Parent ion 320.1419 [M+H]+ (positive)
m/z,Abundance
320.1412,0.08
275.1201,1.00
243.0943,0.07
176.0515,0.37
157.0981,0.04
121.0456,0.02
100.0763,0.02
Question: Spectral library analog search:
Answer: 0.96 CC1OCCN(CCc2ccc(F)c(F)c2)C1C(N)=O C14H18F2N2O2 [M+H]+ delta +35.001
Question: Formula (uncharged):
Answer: C16H18FN3O3
Question: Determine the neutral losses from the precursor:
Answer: CH3NO (formamide (or NH3 + CO)) to 275.1201
Question: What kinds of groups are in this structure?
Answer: amide; methoxy; tertiary amine; benzene ring; pyrrolidine; aryl fluoride
Question: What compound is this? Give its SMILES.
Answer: COC1CC(C(N)=O)N(Cc2ncc(-c3cccc(F)c3)o2)C1
Question: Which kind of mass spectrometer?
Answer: Bruker timsTOF Pro 2
Question: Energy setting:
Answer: 20 eV
